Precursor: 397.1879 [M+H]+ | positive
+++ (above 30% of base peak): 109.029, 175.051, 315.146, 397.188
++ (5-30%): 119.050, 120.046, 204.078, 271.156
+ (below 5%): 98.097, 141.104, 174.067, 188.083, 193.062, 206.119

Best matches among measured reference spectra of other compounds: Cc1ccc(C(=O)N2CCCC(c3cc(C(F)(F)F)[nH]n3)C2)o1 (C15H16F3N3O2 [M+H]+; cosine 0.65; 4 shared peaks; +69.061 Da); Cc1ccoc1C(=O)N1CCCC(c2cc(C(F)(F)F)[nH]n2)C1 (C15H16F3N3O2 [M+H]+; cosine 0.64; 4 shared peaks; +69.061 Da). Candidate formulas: C21H24N4O4 (+2.2 ppm), C13H28F4N4O3S (-3.0 ppm), C20H28O8 (+5.6 ppm), C15H29ClN4O6 (+7.7 ppm), C10H25F4N8O2P (+8.1 ppm); 100 CHNOPSFCl formulas within 10 ppm. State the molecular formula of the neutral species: C21H24N4O4. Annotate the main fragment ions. 315.146 C16H19N4O3+; 271.156 C15H19N4O+; 175.051 C9H7N2O2+; 120.046 C7H6NO+; 109.029 C6H5O2+. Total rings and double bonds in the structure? 12. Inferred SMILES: Cc1ccc(C(=O)N2CCC(C)(CNC(=O)c3cc(-c4ccc(C)o4)n[nH]3)C2)o1. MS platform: Bruker timsTOF Pro 2. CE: 20/40/60 eV combined. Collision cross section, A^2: 202.7.
